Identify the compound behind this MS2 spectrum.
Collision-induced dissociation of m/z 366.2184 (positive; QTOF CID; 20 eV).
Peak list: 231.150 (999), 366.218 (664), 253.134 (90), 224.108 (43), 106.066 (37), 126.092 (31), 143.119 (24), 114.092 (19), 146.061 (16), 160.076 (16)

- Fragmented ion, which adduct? [M+H]+
- Elemental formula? C22H27N3O2
- Translate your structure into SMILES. O=C(Nc1ccc(C)cc1)C(NCCC(=O)N1CCCC1)c1ccccc1
